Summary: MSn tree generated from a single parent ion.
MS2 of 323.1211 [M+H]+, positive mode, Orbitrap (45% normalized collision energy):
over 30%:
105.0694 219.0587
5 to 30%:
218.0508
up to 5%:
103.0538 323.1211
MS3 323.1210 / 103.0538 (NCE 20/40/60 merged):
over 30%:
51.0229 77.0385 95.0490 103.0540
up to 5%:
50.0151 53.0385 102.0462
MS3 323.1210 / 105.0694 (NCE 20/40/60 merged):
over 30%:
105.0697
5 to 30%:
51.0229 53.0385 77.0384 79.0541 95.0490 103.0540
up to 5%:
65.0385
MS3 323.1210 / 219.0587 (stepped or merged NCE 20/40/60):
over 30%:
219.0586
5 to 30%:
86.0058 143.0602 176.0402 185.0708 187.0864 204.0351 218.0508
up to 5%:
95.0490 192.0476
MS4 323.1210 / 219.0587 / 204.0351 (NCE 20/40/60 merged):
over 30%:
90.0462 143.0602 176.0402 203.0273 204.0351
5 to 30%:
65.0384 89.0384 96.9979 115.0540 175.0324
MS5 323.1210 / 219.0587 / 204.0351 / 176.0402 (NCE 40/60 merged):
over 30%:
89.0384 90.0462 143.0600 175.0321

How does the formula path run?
C19H19N2OS+, minus C11H12N2OS gives C8H7+
C19H19N2OS+, minus C11H10N2OS gives C8H9+
C19H19N2OS+, minus C8H8 gives C11H11N2OS+, minus CH3 gives C10H8N2OS+, minus CO gives C9H8N2S+
- Deduce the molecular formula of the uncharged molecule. C19H18N2OS
- Give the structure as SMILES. COc1ccc(-c2ccc(SCc3ccccc3C)nn2)cc1
